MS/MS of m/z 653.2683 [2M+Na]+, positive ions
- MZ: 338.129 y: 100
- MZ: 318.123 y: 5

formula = C14H19F2N3O3
precursor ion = C28H38F4N6NaO6+
instrument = Bruker timsTOF Pro 2
collision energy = 40 eV
ccs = 264.6
